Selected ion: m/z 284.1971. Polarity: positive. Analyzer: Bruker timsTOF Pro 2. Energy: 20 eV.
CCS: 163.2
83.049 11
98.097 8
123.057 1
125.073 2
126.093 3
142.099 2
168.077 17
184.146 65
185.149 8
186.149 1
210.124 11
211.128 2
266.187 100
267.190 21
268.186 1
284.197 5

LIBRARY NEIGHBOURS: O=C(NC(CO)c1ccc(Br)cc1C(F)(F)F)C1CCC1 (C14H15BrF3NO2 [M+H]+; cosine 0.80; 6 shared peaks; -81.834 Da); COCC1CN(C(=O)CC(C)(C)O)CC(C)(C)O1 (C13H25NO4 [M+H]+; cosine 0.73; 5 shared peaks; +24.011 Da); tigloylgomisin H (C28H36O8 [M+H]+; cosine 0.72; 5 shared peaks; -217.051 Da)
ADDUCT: [M+H]+
CANDIDATE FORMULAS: C14H25N3O3 (+0.8 ppm), C9H26ClN7O (+3.8 ppm), C14H28ClF2N (+7.0 ppm); 9 CHNOPSFCl formulas within 10 ppm
FORMULA: C14H25N3O3
FRAGMENTS: 266.187 C14H24N3O2+, 210.124 C10H16N3O2+, 184.146 C9H18N3O+, 168.077 C7H10N3O2+, 83.049 C5H7O+
SMILES: CC(C)N1C(=O)NC2CN(C(=O)CC(C)(C)O)CCC21
